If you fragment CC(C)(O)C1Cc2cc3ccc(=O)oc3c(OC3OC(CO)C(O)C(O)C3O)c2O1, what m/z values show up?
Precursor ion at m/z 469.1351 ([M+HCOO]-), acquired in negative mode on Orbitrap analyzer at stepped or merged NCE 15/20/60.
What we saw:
strong (>30%): 261.075 [C14H13O5-] 44.998 [CHO2-]
medium (5-30%): 243.065 [C14H11O4-] 423.127 [C20H23O10-] 207.050 203.034 [C11H7O4-]
weak (<5%): 469.132 59.013 [C2H3O2-]
